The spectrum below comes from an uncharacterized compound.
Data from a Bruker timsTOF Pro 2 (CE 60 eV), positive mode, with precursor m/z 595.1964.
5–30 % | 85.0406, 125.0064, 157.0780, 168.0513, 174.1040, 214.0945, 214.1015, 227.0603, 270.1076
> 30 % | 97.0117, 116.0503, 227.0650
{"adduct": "[2M+H]+", "neutral_mass": "297.0936", "precursor_ion": "C32H31N6O2S2+", "fragments": "227.0650 C13H11N2S+; 116.0503 C8H6N+; 97.0117 C5H5S+", "formula": "C16H15N3OS", "rdbe": "11", "groups": "lactam, tertiary amine, nitrile, benzene ring, piperazine, thiophene", "smiles": "N#Cc1cccc(CN2CCNC(=O)C2c2cccs2)c1", "name": "3-{[3-oxo-2-(thiophen-2-yl)piperazin-1-yl]methyl}benzonitrile"}
